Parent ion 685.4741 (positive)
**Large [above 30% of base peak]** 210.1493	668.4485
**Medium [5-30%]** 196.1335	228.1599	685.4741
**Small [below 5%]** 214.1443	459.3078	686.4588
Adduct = [M+NH4]+
Formula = C35H61N3O9
Neutral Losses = H3N (ammonia from the adduct) to 668.4485
Groups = lactone; lactam
Smiles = CCC(C)C1C(=O)OC(C(C)C)C(=O)N(C)C(C(C)C)C(=O)OC(C(C)C)C(=O)N(C)C(C(C)C)C(=O)OC(CC(C)C)C(=O)N1C
Instrument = Orbitrap ID-X
Collision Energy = 15% (normalized)
